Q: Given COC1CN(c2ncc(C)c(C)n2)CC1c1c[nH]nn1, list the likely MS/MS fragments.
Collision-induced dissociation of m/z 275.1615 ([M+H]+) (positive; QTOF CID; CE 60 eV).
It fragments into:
mzs = [148.0875,80.0492,107.0607,93.0450,136.0875,174.1030,186.1031,92.0493,94.0656,67.0410,147.0921,117.0452];
intensities = [100,85,69,48,29,29,19,12,12,11,10,10];
assignment = ["C8H10N3+","C5H6N+","C6H7N2+","C5H5N2+","C7H10N3+","C10H12N3+","C11H12N3+","C6H6N+","","C4H5N+","C9H11N2+","C7H5N2+"]
Collision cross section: 165.0
